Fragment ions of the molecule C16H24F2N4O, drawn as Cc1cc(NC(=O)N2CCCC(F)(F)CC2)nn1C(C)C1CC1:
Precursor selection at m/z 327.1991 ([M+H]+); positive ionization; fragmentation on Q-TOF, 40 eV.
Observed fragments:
strong (>30%): 136.0935 [C6H12F2N+] 124.0508 [C5H6N3O+] 116.0873 [C6H11FN+]
medium (5-30%): 259.1370 [C11H17F2N4O+] 192.1135 [C10H14N3O+] 162.0730 [C7H10F2NO+] 142.0665 [C7H9FNO+] 136.0511 [C6H6N3O+] 99.0606 [C6H8F+] 96.0811 [C6H10N+] 87.0609 [C5H8F+] 69.0704 [C5H9+]
Collision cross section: 179.9
